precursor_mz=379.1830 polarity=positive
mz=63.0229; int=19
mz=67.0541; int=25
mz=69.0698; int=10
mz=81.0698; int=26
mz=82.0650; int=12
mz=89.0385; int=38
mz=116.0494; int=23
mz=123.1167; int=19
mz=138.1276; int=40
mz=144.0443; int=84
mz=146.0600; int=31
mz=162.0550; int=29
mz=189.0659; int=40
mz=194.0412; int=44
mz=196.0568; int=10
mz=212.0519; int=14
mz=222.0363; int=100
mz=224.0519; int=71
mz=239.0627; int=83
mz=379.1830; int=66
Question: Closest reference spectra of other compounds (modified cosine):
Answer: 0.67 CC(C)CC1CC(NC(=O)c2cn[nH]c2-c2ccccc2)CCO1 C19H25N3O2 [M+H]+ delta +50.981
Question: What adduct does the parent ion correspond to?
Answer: [M+H]+
Question: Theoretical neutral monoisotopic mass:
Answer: 378.1755
Question: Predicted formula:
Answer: C20H24F2N2O3
Question: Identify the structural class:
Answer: Quinolines and derivatives / Quinoline carboxamides
Question: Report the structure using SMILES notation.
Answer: CC(C)(O)C1CCC(NC(=O)c2cnc3cc(OC(F)F)ccc3c2)CC1
Question: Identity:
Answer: HPGDS inhibitor 2
Question: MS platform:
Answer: Orbitrap ID-X, MSn scans merged into one pseudo-MS2
Question: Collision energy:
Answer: merged NCE 20/40/45/60
